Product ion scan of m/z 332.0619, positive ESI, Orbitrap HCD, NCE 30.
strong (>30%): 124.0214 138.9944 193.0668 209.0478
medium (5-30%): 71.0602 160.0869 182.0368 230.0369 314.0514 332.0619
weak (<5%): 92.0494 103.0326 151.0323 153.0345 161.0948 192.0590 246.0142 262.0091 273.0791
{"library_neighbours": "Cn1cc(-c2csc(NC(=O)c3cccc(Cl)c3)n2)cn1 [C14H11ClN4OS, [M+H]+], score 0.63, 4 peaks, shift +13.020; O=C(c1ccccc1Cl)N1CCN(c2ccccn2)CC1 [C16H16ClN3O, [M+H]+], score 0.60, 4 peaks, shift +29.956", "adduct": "[M+H]+", "neutral_mass": "331.0546", "candidate_formulas": "C16H14ClN3OS (0.0 ppm), C14H16ClFNO3P (+1.8 ppm), C9H5F4N9O (-2.1 ppm), C12H15FN3O3PS (-2.9 ppm), C10H18FNO6S2 (-4.0 ppm); 39 CHNOPSFCl formulas within 5 ppm", "formula": "C16H14ClN3OS", "fragments": "314.0514 C16H13ClN3S+, 209.0478 C10H10ClN2O+, 193.0668 C9H11N3S+, 182.0368 C9H9ClNO+, 151.0323 C7H7N2S+, 138.9944 C7H4ClO+, 124.0214 C6H6NS+, 71.0602 C3H7N2+", "smiles": "S(Cc1cccnc1)C1=NCCN1C(=O)c1cccc(Cl)c1"}
